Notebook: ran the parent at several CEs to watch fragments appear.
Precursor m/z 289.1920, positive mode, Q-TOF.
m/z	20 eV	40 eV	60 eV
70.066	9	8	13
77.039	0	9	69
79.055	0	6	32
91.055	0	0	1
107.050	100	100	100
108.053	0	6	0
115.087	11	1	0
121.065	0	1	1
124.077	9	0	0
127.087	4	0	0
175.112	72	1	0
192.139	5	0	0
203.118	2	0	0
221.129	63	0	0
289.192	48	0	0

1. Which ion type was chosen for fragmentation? [M+H]+
2. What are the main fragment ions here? 221.129 C12H17N2O2+, 175.112 C12H15O+, 115.087 C5H11N2O+, 107.050 C7H7O+, 79.055 C6H7+, 77.039 C6H5+, 70.066 C4H8N+
3. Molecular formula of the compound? C17H24N2O2
4. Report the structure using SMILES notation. O=C(NCc1ccccc1OC1CCCC1)C1CCCN1
5. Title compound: (2S)-N-{[2-(cyclopentyloxy)phenyl]methyl}pyrrolidine-2-carboxamide
